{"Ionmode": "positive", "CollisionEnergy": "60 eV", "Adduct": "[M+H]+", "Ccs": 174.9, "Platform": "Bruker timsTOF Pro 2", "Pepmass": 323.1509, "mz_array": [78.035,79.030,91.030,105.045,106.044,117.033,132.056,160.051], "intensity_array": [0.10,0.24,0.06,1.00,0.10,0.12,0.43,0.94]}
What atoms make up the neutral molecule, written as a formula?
C18H18N4O2
What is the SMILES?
C1C(c2ccccc2)OCCN1C(=O)c1c(C)nn2cccnc12
